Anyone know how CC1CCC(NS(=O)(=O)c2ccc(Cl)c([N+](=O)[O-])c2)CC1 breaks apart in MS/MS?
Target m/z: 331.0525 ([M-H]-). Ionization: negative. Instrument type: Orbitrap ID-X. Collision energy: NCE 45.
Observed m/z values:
>30%	45.993 [NO2-] / 63.962 [O2S-] / 267.090 / 331.052 [C13H16ClN2O4S-]
5-30%	64.970 [HO2S-] / 190.956 / 202.944 [C6H2ClNO3S-] / 252.983 [C10H6ClN2O2S-]
